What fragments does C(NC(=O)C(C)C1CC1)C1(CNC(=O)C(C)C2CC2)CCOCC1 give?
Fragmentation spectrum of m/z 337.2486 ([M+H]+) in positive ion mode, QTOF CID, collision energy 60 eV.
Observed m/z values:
69.0715 219
69.9935 84
77.0396 510
79.0551 600
80.0501 94
81.0704 999
82.0657 86
91.0548 473
93.0708 330
96.0823 86
98.0969 143
110.0970 238
111.0819 187
128.1081 341
171.1134 84
223.1817 77
